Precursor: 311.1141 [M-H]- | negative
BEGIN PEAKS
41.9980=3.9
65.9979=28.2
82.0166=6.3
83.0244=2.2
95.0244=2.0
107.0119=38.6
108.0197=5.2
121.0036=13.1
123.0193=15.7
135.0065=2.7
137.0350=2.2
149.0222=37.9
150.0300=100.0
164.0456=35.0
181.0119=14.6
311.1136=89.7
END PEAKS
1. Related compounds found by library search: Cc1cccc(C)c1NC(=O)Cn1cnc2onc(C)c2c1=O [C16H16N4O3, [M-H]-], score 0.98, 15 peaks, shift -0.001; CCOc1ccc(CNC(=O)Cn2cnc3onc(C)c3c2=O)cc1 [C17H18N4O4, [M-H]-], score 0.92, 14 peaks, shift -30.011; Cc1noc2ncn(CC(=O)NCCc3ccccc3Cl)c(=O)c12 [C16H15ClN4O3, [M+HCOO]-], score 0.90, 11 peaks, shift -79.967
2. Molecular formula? C16H16N4O3
3. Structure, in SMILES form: CCc1ccc(NC(=O)Cn2cnc3onc(C)c3c2=O)cc1
4. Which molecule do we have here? N-(4-ETHYLPHENYL)-2-{3-METHYL-4-OXO-4H,5H-[1,2]OXAZOLO[5,4-D]PYRIMIDIN-5-YL}ACETAMIDE
5. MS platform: Orbitrap ID-X
6. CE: merged NCE 20/30/60
